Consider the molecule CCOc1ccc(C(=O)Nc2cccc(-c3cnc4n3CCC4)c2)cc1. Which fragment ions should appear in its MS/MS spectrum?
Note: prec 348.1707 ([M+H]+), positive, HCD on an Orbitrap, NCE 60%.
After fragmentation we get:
MZ | Relative | Annotation
--- | --- | ---
121.0280 | 0.337 | C7H5O2+
149.0593 | 0.087 | C9H9O2+
172.0994 | 0.035 | C11H12N2+
198.1022 | 0.023 | C12H12N3+
199.1101 | 1.000 | C12H13N3+
200.1179 | 0.075 | C12H14N3+
201.1019 | 0.037 | 
226.0975 | 0.043 | C13H12N3O+
319.1315 | 0.036 | C19H17N3O2+
320.1395 | 0.147 | C19H18N3O2+
348.1706 | 0.139 | C21H22N3O2+
